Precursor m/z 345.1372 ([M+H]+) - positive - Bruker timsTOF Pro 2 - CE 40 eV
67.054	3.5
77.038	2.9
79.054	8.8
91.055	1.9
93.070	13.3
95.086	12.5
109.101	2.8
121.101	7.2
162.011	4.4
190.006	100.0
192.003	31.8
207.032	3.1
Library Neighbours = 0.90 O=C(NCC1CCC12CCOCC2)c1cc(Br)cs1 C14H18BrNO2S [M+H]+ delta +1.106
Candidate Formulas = C19H21ClN2O2 (+2.2 ppm), C12H23F3N4S2 (-4.9 ppm), C11H18FN8O2P (+7.2 ppm); 72 CHNOPSFCl formulas within 10 ppm
Formula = C19H21ClN2O2
Groups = amide, benzene ring, pyridine, aryl chloride
Smiles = N(C(=O)c1ccc(Cl)c2cccnc12)C1CCOC2(CCCC2)C1
